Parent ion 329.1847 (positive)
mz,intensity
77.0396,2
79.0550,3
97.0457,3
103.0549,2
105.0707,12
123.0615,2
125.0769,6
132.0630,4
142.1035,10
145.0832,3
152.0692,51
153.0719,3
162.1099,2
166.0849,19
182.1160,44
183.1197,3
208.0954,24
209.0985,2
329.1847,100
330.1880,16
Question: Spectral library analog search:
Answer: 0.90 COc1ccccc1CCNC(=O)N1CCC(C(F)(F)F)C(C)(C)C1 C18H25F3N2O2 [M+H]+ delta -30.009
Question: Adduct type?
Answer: [M+H]+
Question: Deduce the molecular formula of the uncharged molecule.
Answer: C17H23F3N2O
Question: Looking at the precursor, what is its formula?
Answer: C17H24F3N2O+
Question: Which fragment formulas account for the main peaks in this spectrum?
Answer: 208.0954 C9H13F3NO+; 182.1160 C8H15F3N+; 166.0849 C7H11F3N+; 152.0692 C6H9F3N+; 145.0832 C8H11F2+; 142.1035 C8H13FN+; 132.0630 C6H8F2N+
Question: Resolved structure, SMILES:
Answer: CC1(C)CN(C(=O)NCCc2ccccc2)CCC1C(F)(F)F
Question: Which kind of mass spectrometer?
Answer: Bruker timsTOF Pro 2
Question: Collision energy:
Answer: 20/40/60 eV combined
Question: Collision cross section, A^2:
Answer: 170.6
